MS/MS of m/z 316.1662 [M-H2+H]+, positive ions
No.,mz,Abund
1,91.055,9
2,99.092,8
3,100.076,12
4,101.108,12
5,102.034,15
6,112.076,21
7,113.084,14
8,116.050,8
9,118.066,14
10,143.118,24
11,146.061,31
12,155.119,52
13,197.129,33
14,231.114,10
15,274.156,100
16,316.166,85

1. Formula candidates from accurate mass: C17H23N3O3 (+2.0 ppm), C12H24ClN7O (+4.7 ppm), C12H21F2N7O (-9.4 ppm); 22 CHNOPSFCl formulas within 10 ppm
2. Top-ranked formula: C17H23N3O3
3. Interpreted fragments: 274.156 C15H20N3O2+; 146.061 C9H8NO+; 118.066 C8H8N+; 112.076 C6H10NO+; 102.034 C7H4N+
4. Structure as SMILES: Cc1cc(C(C)NC(=O)C2CCOC2c2cnn(C)c2)c(C)o1
5. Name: (2S,3S)-N-[1-(2,5-dimethylfuran-3-yl)ethyl]-2-(1-methyl-1H-pyrazol-4-yl)oxolane-3-carboxamide
6. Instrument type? Bruker timsTOF Pro 2
7. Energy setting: 20/40/60 eV combined
8. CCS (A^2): 165.9
